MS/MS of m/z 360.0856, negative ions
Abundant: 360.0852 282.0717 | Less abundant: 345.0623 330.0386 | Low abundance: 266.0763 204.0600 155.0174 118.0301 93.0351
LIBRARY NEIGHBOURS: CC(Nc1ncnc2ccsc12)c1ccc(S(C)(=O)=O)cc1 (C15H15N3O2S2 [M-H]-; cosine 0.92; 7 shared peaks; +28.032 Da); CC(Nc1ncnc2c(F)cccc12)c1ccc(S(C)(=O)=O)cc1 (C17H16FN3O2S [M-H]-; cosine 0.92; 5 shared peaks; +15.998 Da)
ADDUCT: [M-H]-
FORMULA: C17H19N3O2S2
PRECURSOR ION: C17H18N3O2S2-
FRAGMENTS: 345.0623 C16H15N3O2S2-, 330.0386 C15H12N3O2S2-, 155.0174 C7H7O2S-
SMILES: Cc1sc2ncnc(NC(C)c3ccc(S(C)(=O)=O)cc3)c2c1C
INSTRUMENT: Bruker timsTOF Pro 2
COLLISION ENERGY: stepped 20/40/60 eV
CCS: 189.8
